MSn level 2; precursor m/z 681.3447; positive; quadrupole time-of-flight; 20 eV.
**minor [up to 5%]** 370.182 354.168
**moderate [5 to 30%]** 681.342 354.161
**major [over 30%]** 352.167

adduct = [2M+Na]+
neutral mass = 329.1773
formula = C15H27N3O3S
